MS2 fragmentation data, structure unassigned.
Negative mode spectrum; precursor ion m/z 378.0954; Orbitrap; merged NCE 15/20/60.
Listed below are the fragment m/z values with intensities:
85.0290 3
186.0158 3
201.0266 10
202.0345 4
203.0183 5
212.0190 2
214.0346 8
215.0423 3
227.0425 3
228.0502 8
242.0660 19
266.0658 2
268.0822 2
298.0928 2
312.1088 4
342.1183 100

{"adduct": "[M+Cl]-", "neutral_losses": "ClH (hydrogen chloride) to 342.1183", "formula": "C14H16F3N5O2", "smiles": "FC(F)(F)c1nc(N2CCOC3(CCCOC3)C2)c2[nH]cnc2n1"}
